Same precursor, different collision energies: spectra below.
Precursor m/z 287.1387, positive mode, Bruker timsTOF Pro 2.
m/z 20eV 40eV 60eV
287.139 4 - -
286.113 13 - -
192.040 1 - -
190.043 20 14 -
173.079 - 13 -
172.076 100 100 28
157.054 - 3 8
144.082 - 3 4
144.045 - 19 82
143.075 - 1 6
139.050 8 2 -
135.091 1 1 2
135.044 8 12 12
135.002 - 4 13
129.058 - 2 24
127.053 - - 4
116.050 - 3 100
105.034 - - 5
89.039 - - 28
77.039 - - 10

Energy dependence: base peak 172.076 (C11H10NO+) at low CE -> 116.050 (C8H6N+) at high CE.
Question: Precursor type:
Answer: [M+H-NH3]+
Question: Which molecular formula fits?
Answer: C16H21N3O3
Question: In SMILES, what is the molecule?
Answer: CCn1cc(C(=O)N(CCOC)CC(N)=O)c2ccccc21
